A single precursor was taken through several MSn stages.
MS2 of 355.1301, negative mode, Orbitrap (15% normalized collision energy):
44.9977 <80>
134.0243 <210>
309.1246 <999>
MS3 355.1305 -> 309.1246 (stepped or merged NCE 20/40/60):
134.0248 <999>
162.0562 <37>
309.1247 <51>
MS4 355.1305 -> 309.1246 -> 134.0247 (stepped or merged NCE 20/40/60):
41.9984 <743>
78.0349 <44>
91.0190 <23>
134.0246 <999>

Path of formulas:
C19H19N2O5- -(CH2O2)-> C18H17N2O3- -(C11H13NO)-> C7H4NO2-
Question: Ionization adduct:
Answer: [M+HCOO]-
Question: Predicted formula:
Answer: C18H18N2O3
Question: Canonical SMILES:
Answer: Cc1cc(C)cc(NC(=O)CCn2c(=O)oc3ccccc32)c1
